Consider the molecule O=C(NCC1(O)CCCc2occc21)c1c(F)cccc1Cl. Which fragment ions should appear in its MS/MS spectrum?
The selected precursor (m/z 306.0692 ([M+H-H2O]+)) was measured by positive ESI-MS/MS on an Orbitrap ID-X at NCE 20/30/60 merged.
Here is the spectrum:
79.0539, 30 (C6H7+)
105.0696, 156 (C8H9+)
133.0646, 257 (C9H9O+)
156.9849, 1000 (C7H3ClFO+)
158.0599, 30 (C10H8NO+)
174.0116, 162 (C7H6ClFNO+)
278.0743, 68 (C15H14ClFNO+)
306.0690, 397 (C16H14ClFNO2+)
